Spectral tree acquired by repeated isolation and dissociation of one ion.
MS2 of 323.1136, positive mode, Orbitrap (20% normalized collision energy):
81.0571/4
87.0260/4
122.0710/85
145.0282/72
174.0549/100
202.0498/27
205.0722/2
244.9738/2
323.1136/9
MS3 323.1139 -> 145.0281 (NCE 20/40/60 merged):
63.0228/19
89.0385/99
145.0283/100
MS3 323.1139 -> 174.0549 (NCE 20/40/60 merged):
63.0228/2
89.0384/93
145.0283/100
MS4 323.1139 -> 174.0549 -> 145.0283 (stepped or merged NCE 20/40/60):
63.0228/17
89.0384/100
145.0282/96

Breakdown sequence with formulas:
C17H15N4O3+ -(C8H10N4O)-> C9H5O2+
C17H15N4O3+ -(C7H7N3O)-> C10H8NO2+ -(CH3N)-> C9H5O2+
1. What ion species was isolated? [M+H]+
2. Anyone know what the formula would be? C17H14N4O3
3. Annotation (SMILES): Cn1cccc1-c1noc(CNC(=O)c2cc3ccccc3o2)n1
